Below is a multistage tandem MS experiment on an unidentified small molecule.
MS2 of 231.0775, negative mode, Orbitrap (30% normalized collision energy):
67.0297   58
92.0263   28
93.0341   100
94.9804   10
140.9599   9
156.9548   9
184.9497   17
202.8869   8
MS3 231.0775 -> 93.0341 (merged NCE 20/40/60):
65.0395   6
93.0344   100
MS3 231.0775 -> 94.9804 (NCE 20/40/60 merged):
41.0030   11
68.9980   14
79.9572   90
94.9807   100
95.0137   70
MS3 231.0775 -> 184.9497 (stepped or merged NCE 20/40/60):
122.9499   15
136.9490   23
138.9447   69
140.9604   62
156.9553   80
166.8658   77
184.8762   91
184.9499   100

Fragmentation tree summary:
C12H11N2O3- -(C6H6N2O2)-> C6H5O-
{"adduct": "[M-H]-", "formula": "C12H12N2O3", "class": "Benzenoids > Benzene and substituted derivatives > Benzoic acids and derivatives", "name": "Dazoxiben", "smiles": "O=C(O)c1ccc(OCCn2ccnc2)cc1"}
